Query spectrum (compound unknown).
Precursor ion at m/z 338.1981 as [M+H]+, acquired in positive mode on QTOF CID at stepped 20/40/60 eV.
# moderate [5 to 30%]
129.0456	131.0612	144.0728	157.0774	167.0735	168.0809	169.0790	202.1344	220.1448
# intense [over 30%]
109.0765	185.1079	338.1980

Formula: C19H23N5O
Smiles: Cc1n[nH]c(C)c1CC(=O)NC1CCCN(c2ccccc2C#N)C1
